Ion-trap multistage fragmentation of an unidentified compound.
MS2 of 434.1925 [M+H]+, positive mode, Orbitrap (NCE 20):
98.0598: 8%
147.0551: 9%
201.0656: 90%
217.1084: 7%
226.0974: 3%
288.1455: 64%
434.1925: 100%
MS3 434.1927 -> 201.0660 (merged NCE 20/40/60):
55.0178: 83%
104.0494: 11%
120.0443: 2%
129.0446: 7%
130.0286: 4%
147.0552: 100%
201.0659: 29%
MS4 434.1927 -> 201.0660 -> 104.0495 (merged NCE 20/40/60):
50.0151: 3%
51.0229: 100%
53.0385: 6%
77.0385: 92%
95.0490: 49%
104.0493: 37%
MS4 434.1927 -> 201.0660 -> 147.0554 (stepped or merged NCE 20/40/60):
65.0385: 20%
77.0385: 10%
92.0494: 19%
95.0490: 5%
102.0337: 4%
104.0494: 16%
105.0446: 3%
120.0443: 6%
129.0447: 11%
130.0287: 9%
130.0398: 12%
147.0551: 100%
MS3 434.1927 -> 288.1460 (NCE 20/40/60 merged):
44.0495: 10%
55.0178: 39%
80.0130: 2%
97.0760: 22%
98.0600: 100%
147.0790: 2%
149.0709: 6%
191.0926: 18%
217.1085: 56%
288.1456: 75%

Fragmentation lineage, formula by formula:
C22H24N7O3+ -(C11H15N5O)-> C11H9N2O2+ -(C3H2O)-> C8H7N2O+
C22H24N7O3+ -(C8H6N2O)-> C14H18N5O2+
- Molecular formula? C22H23N7O3
- Please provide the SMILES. Cc1cc(C)n(-c2ccc(=O)n(CCNC(=O)CCn3cnc4ccccc4c3=O)n2)n1
